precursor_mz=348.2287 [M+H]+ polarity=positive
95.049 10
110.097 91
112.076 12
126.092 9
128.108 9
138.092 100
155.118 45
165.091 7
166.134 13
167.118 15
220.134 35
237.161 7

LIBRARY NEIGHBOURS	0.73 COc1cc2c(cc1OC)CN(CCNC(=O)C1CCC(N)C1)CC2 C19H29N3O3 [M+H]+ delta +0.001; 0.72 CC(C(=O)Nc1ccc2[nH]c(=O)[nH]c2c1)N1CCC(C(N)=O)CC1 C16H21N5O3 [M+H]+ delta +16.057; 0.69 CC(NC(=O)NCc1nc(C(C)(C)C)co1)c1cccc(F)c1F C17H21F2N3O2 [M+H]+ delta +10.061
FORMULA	C19H29N3O3
NAME	2-amino-N-[2-(6,7-dimethoxy-1,2,3,4-tetrahydroisoquinolin-2-yl)ethyl]cyclopentane-1-carboxamide
SMILES	COc1cc2c(cc1OC)CN(CCNC(=O)C1CCCC1N)CC2
INSTRUMENT	Bruker timsTOF Pro 2
COLLISION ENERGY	40 eV
CCS	189.5
